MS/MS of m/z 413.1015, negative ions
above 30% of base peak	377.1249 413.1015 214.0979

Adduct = [M+Cl]-
Formula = C20H18N4O4
Fragments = 377.1249 C20H17N4O4-, 214.0979 C12H12N3O-
Smiles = O=C(Nc1ccc2c(c1)OCO2)Nc1ccc2nc3n(c(=O)c2c1)CCCC3
Name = 3-(2H-1,3-BENZODIOXOL-5-YL)-1-{11-OXO-6H,7H,8H,9H,11H-PYRIDO[2,1-B]QUINAZOLIN-2-YL}UREA
Instrument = Orbitrap ID-X
Collision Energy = NCE 15
